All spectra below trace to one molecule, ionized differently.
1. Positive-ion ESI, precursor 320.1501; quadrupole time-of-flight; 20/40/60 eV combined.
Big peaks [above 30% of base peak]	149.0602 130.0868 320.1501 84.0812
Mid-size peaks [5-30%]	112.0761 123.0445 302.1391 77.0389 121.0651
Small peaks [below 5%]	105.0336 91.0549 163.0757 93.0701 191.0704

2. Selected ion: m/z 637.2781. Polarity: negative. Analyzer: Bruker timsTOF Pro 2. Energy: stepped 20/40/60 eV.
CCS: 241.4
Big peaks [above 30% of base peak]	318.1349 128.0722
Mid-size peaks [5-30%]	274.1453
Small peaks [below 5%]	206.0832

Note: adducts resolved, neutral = 319.1428 from 320.1501 as [M+H]+; 319.1427 from 637.2781 as [2M-H]-.
1. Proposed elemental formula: C17H21NO5
2. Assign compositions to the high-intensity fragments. from the [2M-H]- precursor, 318.1349 C17H20NO5-; 274.1453 C16H20NO3-; 206.0832 C11H12NO3-; 128.0722 C6H10NO2-
3. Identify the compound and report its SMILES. C1CCN(C(=O)CCc2ccc3c(c2)OCCO3)CC1C(=O)O
